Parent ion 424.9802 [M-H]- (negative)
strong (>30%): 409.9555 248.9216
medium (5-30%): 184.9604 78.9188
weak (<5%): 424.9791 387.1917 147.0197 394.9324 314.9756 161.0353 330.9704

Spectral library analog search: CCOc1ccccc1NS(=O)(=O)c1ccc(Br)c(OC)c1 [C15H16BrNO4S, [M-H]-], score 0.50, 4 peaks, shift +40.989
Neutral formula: C16H15BrN2O5S
Product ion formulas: 409.9555 C15H11BrN2O5S-; 248.9216 C7H6BrO3S-; 184.9604 C7H6BrO-; 78.9188 Br-
Losses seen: CH3 (a methyl radical) to 409.9555
Substructure-indicative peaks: 78.9188 = bromide
RDBE: 10
Class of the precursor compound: Benzenoids > Benzene and substituted derivatives > Sulfanilides
What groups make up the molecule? methoxy; aniline nitrogen; sulfonamide; benzene ring; aryl bromide
Structure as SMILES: COc1cc2onc(C)c2cc1NS(=O)(=O)c1cc(Br)ccc1OC
Instrument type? Orbitrap ID-X
Energy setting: NCE 30
